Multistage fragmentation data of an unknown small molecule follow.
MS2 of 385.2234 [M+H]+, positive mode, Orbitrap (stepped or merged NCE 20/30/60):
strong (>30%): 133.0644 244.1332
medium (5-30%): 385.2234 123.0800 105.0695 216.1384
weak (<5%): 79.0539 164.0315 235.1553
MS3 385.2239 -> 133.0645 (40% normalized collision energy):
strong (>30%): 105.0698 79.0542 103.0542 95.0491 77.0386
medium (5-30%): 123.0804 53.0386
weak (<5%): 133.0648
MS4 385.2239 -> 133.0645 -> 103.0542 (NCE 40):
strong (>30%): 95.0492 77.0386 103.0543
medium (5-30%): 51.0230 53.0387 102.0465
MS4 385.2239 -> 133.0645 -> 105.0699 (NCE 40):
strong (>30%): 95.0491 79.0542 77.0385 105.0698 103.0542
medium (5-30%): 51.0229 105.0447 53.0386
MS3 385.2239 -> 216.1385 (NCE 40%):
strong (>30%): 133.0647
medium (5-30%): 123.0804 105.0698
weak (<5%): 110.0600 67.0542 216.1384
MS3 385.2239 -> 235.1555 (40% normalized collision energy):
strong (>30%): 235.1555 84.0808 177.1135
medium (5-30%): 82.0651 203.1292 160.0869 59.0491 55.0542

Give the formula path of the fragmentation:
C21H29N4O3+ -(C12H20N4O2)-> C9H9O+ -(CH2O)-> C8H7+
C21H29N4O3+ -(C12H20N4O2)-> C9H9O+ -(CO)-> C8H9+
C21H29N4O3+ -(C7H11N3O2)-> C14H18NO+
C21H29N4O3+ -(C9H10O2)-> C12H19N4O+
Question: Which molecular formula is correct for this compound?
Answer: C21H28N4O3
Question: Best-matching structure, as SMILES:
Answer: c1(NC(=O)C2CCCN(C(=O)c3cc(C)cc(C)c3)C2)ccn(CCOC)n1
